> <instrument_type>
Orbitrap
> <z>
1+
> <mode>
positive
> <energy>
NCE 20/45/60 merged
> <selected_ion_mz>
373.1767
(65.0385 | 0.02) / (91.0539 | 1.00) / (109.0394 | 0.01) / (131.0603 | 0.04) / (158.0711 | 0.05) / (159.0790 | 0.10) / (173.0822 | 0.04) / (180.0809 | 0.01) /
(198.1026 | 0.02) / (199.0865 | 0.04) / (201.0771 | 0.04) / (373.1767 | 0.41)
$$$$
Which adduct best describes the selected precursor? [M+H]+
Mass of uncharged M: 372.1699
Parent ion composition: C21H21N6O+
Which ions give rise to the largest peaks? 201.0771 C10H9N4O+; 199.0865 C12H11N2O+; 159.0790 C9H9N3+; 158.0711 C9H8N3+; 91.0539 C7H7+
How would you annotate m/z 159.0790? C9H9N3+
Interpret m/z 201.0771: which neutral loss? C11H12N2
Which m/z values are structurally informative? 91.0539 = benzyl/tropylium
Determine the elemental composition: C21H20N6O
Compute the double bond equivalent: 15
Anyone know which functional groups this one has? amide, benzene ring, pyridine, imidazole, pyrazole
Assigned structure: Cc1c(C(=O)NCc2ccc(-n3ccnc3)nc2)cnn1Cc1ccccc1
